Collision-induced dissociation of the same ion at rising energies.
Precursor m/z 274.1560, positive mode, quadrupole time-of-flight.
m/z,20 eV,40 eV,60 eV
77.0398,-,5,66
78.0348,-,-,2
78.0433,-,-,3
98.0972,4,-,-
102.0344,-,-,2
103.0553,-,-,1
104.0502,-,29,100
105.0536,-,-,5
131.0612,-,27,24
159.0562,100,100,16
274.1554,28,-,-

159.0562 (C9H7N2O+) rules the low-energy spectrum, and 104.0502 (C7H6N+) rules the high-energy one.
What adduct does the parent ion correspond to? [M+H]+
Formula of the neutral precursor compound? C15H19N3O2
Name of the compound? [1-(5-methyl-2H-indazole-7-carbonyl)piperidin-4-yl]methanol
Proposed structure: Cc1cc(C(=O)N2CCC(CO)CC2)c2n[nH]cc2c1
